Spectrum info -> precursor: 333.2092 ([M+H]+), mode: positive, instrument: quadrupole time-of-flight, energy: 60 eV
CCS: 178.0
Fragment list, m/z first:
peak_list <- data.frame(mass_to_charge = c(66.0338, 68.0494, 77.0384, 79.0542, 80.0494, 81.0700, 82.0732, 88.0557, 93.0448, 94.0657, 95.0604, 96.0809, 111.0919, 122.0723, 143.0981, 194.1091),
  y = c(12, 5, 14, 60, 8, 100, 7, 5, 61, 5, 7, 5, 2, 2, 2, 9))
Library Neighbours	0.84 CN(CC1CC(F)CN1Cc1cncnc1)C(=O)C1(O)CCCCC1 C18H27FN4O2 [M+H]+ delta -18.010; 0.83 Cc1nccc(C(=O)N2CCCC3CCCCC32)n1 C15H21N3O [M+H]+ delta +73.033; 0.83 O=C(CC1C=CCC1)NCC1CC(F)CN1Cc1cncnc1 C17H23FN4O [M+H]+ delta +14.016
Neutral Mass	332.2012
Candidate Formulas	C18H25FN4O (+2.1 ppm), C21H24N4 (+5.5 ppm), C13H25F5N4 (+6.0 ppm); 21 CHNOPSFCl formulas within 10 ppm
Formula	C18H25FN4O
Precursor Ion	C18H26FN4O+
Groups	amide; tertiary amine; pyrrolidine; pyrimidine
Smiles	CN(CC1CC(F)CN1Cc1cncnc1)C(=O)C1CC=CCC1
